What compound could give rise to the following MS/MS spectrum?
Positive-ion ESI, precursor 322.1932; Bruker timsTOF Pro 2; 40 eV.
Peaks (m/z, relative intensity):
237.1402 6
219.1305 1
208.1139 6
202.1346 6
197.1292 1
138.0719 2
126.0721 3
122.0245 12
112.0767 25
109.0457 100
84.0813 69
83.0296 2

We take [M+H]+, so the intact neutral weighs 322.1932 - 1.0073 = 321.1859 Da.
Accurate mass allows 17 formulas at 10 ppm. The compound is C17H24FN3O2 (+2.1 ppm, 7 rings plus double bonds).
Interpreting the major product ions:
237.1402 C13H18FN2O+, loss of C4H7NO
208.1139 C12H15FNO+, loss of C5H10N2O
112.0767 C6H10NO+, loss of C11H15FN2O
109.0457 C7H6F+, loss of C10H19N3O2; fluorobenzyl
84.0813 C5H10N+, loss of C12H15FN2O2; tetrahydropyridinium (piperidine type)
Likely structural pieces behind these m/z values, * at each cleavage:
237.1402 *N1CCCC(C(=O)NCc2ccccc2F)C1
109.0457 *Cc1ccccc1F
84.0813 *C1CCCN(*)C1
Result: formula C17H24FN3O2, SMILES CC(C)NC(=O)N1CCCC(C(=O)NCc2ccccc2F)C1
Remember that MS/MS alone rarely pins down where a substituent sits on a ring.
